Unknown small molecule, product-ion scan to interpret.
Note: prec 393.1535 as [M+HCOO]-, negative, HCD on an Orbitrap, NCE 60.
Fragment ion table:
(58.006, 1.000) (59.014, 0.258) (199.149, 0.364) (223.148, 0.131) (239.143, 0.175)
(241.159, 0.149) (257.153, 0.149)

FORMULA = C19H24O6
SMILES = OC1CC(O)C2(C)C(=O)OC13C1CCC4CC1(CC4=C)C(C(=O)O)C23
NAME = Gibberellin A54
